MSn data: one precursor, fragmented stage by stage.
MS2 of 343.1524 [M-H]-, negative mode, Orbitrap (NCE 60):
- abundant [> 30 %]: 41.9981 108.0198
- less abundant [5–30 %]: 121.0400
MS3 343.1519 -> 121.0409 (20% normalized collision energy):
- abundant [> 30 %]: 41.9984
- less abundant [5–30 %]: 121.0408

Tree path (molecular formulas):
C16H19N6O3- -(C10H14N4O2)-> C6H5N2O-
1. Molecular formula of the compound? C16H20N6O3
2. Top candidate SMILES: c1(C(=O)Nc2cnn(CCN3CCOCC3)c2)ccc(C(N)=O)cn1
